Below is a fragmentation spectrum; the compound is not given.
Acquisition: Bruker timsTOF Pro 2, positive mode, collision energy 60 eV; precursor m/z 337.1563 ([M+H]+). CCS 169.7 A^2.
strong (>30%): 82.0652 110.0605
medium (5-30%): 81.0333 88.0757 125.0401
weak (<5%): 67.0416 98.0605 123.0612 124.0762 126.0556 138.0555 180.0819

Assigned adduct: [M+H]+. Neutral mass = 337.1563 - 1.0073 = 336.1490 Da.
49 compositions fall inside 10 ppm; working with C17H21FN2O4 (+1.5 ppm; RDBE 8).
Annotated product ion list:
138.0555 C7H8NO2+, loss of C10H14FNO2
125.0401 C7H6FO+, loss of C10H16N2O3
110.0605 C6H8NO+, loss of C11H14FNO3
88.0757 C4H10NO+, loss of C13H12FNO3
82.0652 C5H8N+, loss of C12H14FNO4
81.0333 C5H5O+, loss of C12H17FN2O3
67.0416 C4H5N+, loss of C13H17FNO4
Likely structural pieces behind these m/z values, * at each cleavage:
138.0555 *CCN1CC(C(*)=O)CC1=O
110.0605 *CCN1CC(*)CC1=O
88.0757 *CN(*)CCOC
The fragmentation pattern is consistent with COCCN1CC(C(=O)N2CCOc3c(F)cccc3C2)CC1=O, formula C17H21FN2O4.
